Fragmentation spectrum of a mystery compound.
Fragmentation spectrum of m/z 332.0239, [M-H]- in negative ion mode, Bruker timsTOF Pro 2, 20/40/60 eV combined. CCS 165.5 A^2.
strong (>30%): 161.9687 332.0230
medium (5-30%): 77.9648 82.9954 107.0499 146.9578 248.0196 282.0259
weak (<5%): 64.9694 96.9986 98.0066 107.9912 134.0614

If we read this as [M-H]-, the neutral should be 332.0239 + 1.0073 = 333.0312 Da.
Q: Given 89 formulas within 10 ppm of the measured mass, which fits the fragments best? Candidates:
C9H10F3NO9 +1.2 ppm, 96%
C10H14F3NO4S2 -1.4 ppm, 100%
C13H13F2NO3S2 +2.1 ppm, 100%
C7H11Cl2F2N7O2 -2.3 ppm, 96%
C9H12F4N3O2PS -3.7 ppm, 100%
Coverage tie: C13H13F2NO3S2 and C10H14F3NO4S2. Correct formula C13H13F2NO3S2, mass error +2.1 ppm, RDBE 7.
Main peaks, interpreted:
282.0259 C12H12NO3S2-, loss of CF2
248.0196 C9H8F2NO3S-, loss of C4H4S
161.9687 C4H4NO2S2-, loss of C9H8F2O
146.9578 C4H3O2S2-, loss of C9H9F2NO
107.0499 C7H7O-, loss of C6H5F2NO2S2
77.9648 NO2S-, loss of C13H12F2OS
Substructures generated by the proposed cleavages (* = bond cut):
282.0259 *Oc1ccc(C)cc1CNS(=O)(=O)c1ccsc1
248.0196 *S(=O)(=O)NCc1cc(C)ccc1OC(F)F
161.9687 *NS(=O)(=O)c1ccsc1
146.9578 *S(=O)(=O)c1ccsc1
We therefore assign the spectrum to Cc1ccc(OC(F)F)c(CNS(=O)(=O)c2ccsc2)c1, a compound of formula C13H13F2NO3S2.
